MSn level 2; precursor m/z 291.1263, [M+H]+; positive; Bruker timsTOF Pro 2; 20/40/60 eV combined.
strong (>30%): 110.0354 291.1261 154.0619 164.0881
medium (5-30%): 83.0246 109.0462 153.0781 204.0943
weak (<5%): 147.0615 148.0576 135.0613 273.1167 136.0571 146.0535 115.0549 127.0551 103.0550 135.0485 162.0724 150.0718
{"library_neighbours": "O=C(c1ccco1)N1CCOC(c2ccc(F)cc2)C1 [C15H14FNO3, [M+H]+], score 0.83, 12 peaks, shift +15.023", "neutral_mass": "290.1179", "formula": "C14H15FN4O2", "diagnostic_ions": "109.0462 = fluorobenzyl", "rdbe": "9", "smiles": "Cn1ncc(C(=O)N2CCOC(c3ccccc3F)C2)n1"}
